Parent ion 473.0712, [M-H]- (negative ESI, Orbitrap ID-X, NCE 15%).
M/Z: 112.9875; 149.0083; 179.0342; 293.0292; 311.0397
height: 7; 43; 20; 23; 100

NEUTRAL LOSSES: C9H6O3 (a caffeoyl unit) to 311.0397
FORMULA: C22H18O12
RDBE: 14
CLASS: Carboxylic acids and derivatives / Tetracarboxylic acids and derivatives
GROUPS: carboxylic acid, ester, phenol, benzene ring
SMILES: O=C(C=Cc1ccc(O)c(O)c1)OC(C(=O)O)C(OC(=O)C=Cc1ccc(O)c(O)c1)C(=O)O
NAME: Chicoric acid
MAIN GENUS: Echinacea
